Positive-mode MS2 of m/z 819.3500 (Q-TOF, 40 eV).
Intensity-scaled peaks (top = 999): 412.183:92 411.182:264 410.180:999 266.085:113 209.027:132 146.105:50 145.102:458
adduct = [2M+H]+
neutral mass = 409.1712
formula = C24H27NO3S
precursor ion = C48H55N2O6S2+
fragments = 410.180 C24H28NO3S+, 266.085 C13H16NO3S+, 209.027 C10H9O3S+, 145.102 C11H13+
name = 4-(cyclopropanesulfonyl)-N-cyclopropyl-N-[3-(2-methylphenyl)cyclobutyl]benzamide
smiles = O=C(c1ccc(S(=O)(=O)C2CC2)cc1)N(C1CC1)C1CC(c2ccccc2C)C1
